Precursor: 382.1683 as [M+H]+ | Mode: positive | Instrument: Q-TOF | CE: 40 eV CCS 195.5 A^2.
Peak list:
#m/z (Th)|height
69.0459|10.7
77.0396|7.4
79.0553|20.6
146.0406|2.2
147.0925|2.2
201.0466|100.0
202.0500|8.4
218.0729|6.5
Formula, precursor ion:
C20H21FN5O2+
MS2 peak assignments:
218.0729 C11H9FN3O+; 201.0466 C11H6FN2O+; 69.0459 C3H5N2+
Calculated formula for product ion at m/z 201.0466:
C11H6FN2O+
Which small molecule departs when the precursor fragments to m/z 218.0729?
C9H12N2O
Identify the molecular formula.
C20H20FN5O2
Top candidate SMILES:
O=C(NC1CC(Cn2cccn2)CC1O)c1ccc(-c2cncnc2)cc1F
